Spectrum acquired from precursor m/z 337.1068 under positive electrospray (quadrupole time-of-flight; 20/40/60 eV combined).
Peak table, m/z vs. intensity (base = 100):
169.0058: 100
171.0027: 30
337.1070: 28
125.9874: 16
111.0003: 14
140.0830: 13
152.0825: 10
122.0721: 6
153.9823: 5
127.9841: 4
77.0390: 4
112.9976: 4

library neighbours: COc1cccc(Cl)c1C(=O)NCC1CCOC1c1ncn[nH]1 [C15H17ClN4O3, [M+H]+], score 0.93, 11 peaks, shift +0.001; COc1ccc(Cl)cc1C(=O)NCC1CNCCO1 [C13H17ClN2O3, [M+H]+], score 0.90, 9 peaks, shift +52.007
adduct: [M+H]+
formula: C15H17ClN4O3
fragments: 169.0058 C8H6ClO2+; 152.0825 C7H10N3O+; 140.0830 C6H10N3O+; 122.0721 C6H8N3+; 111.0003 C6H4Cl+; 77.0390 C6H5+
groups: amide; methoxy; benzene ring; aryl chloride
smiles: COc1cc(Cl)ccc1C(=O)NCC1CCOC1c1ncn[nH]1
